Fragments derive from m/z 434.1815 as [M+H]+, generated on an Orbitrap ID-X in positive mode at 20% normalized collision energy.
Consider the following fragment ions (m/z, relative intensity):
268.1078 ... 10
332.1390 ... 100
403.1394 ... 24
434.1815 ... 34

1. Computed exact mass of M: 433.1750
2. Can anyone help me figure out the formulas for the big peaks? 403.1394 C22H19N4O4+; 332.1390 C20H18N3O2+; 268.1078 C15H14N3O2+
3. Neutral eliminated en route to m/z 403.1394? CH5N
4. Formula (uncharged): C23H23N5O4
5. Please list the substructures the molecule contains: amide, imide, urea, benzene ring, pyridine
6. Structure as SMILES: Cc1ccc(-c2cc(C(=O)NCC3CCCC34NC(=O)NC4=O)c3c(C)noc3n2)cc1
